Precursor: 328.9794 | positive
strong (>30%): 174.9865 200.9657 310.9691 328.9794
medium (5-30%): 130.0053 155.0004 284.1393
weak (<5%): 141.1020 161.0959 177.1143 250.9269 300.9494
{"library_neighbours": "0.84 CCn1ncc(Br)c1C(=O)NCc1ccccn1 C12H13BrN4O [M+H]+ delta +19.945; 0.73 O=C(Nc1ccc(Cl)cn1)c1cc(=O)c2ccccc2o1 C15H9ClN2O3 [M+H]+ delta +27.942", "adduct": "[M+H]+", "formula": "C11H10BrClN4O", "precursor_ion": "C11H11BrClN4O+", "fragments": "310.9691 C11H9BrClN4+, 200.9657 C6H6BrN2O+, 174.9865 C5H8BrN2+", "neutral_losses": "H2O (water) to 310.9691", "smiles": "CCn1ncc(Br)c1C(=O)Nc1ccc(Cl)cn1", "instrument": "Orbitrap ID-X", "collision_energy": "NCE 20%"}
